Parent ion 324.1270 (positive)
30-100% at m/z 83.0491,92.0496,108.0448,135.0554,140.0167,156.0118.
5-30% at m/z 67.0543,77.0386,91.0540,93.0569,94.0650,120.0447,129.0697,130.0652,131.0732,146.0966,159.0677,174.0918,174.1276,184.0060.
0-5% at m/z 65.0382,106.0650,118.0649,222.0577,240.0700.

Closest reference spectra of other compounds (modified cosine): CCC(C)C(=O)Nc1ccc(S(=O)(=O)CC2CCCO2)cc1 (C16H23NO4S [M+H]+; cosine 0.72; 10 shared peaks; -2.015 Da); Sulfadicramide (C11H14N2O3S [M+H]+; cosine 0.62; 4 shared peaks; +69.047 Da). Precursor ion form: [M+H]+. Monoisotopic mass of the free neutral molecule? 323.1191. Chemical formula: C16H21NO4S. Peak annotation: 174.0918 C11H12NO+; 156.0118 C6H6NO2S+; 140.0167 C6H6NOS+; 92.0496 C6H6N+; 83.0491 C5H7O+. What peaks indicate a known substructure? 77.0386 = phenyl. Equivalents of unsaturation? 7. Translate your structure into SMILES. C1(CS(=O)(=O)c2ccc(NC(=O)C3CC3C)cc2)CCCO1. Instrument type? Bruker timsTOF Pro 2. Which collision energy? 40 eV. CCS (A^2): 181.3.
